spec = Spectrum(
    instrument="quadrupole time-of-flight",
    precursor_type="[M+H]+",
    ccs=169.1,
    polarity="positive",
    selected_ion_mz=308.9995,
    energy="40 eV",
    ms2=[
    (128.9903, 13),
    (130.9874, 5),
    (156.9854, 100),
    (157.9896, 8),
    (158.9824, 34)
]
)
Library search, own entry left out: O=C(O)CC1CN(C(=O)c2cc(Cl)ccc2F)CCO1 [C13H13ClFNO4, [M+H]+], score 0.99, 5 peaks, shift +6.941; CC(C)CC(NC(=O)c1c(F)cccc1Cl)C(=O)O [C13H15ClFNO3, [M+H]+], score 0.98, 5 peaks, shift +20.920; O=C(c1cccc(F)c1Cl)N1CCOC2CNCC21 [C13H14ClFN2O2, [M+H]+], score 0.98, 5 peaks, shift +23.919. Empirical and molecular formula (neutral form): C14H7Cl2FN2O. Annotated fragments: 156.9854 C7H3ClFO+; 128.9903 C6H3ClF+. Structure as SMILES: N#Cc1ccc(NC(=O)c2ccc(Cl)cc2F)cc1Cl.
